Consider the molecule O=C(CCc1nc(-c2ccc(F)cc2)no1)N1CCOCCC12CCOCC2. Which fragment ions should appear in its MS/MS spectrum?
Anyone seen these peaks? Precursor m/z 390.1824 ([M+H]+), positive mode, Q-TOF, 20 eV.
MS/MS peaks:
S, over 30%: 262.099 280.109
M, 5 to 30%: 81.070 93.070 126.055 144.066 219.057 292.109 360.172 390.181
W, up to 5%: 91.054 111.081
Ion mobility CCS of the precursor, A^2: 191.6
